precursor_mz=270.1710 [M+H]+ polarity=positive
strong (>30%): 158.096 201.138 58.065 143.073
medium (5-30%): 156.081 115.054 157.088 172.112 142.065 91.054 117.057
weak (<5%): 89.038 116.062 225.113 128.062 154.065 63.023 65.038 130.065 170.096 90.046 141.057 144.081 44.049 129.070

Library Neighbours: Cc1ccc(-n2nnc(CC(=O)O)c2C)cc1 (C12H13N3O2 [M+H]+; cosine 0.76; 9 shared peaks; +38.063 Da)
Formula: C15H19N5
Fragments: 201.138 C13H17N2+, 172.112 C12H14N+, 158.096 C11H12N+, 157.088 C11H11N+, 156.081 C11H10N+, 143.073 C10H9N+, 115.054 C9H7+, 58.065 C3H8N+
Name: rizatriptan
Smiles: c1cc2[nH]cc(CCN(C)C)c2cc1Cn1cncn1
Instrument: Orbitrap ID-X, MSn scans merged into one pseudo-MS2
Collision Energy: merged NCE 15/20/30/40/60
